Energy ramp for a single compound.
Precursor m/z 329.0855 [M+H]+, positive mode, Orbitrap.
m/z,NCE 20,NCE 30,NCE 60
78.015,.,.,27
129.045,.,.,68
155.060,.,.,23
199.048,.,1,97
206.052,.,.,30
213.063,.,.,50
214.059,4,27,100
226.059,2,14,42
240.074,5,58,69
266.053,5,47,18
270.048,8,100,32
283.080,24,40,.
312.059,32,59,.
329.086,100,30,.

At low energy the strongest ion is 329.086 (C13H12F3N4O3+), but at high energy 214.059 (C9H7F3N3+) outgrows it.
Fragments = 312.059 C13H9F3N3O3+; 283.080 C12H10F3N4O+; 270.048 C11H7F3N3O2+; 266.053 C12H7F3N3O+; 240.074 C11H9F3N3+; 226.059 C10H7F3N3+; 214.059 C9H7F3N3+; 206.052 C10H6F2N3+
Formula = C13H11F3N4O3
Smiles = NC(=O)CC(Nc1nc(C(F)(F)F)nc2ccccc12)C(=O)O
